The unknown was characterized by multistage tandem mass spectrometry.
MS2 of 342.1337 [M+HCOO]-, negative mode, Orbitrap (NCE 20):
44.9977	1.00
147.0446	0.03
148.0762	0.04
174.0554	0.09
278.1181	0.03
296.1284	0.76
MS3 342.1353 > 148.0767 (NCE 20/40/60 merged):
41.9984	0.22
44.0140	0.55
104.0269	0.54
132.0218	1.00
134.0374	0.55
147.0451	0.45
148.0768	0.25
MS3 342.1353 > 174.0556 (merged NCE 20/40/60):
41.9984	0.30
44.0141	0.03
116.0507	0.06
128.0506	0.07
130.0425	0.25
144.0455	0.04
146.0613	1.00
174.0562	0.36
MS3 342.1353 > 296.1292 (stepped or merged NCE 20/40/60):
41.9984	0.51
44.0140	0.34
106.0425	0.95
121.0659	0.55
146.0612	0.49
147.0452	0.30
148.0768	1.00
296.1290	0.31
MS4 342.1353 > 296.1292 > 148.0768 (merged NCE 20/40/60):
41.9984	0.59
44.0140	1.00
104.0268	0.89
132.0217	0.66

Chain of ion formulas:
C19H20NO5- -(C10H10O4)-> C9H10NO-
C19H20NO5- -(C9H12O3)-> C10H8NO2-
C19H20NO5- -(CH2O2)-> C18H18NO3- -(C9H8O2)-> C9H10NO-
{"formula": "C18H19NO3", "smiles": "c1(CC(=O)NC2c3ccccc3CC2O)cccc(OC)c1"}
